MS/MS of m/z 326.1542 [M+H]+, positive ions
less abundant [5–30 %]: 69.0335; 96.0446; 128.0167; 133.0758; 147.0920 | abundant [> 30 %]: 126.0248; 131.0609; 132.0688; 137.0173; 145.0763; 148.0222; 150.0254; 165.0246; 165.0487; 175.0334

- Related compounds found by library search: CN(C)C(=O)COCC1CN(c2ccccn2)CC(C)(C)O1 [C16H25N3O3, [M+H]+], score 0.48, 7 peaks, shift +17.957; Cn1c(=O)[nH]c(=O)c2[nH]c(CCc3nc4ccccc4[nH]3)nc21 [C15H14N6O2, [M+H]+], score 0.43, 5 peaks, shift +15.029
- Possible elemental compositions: C13H17F2N7O (+2.0 ppm), C20H20FNO2 (-2.7 ppm), C15H23N3O3S (+2.8 ppm), C13H25F2N3S2 (+3.5 ppm), C13H20FN7S (-4.8 ppm); 19 CHNOPSFCl formulas within 5 ppm
- Provide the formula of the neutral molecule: C15H23N3O3S
- Annotated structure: O=S(=O)(c1cccnc1N1CCC(CO)C1)N1CCCCC1
- Instrument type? Orbitrap ID-X
- CE: NCE 60%
